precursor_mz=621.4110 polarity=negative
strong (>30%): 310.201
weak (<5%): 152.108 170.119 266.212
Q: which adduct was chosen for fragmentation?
[2M-H]-
So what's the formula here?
C17H29NO4
Product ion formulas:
310.201 C17H28NO4-, 170.119 C9H16NO2-
What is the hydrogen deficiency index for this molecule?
4
Predicted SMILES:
CCC(OC1CCCC(C)C1)C(=O)N1CCC(C(=O)O)CC1
Name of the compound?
1-{2-[(3-methylcyclohexyl)oxy]butanoyl}piperidine-4-carboxylic acid
Instrument:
Bruker timsTOF Pro 2
Collision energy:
stepped 20/40/60 eV
Collision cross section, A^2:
258.0
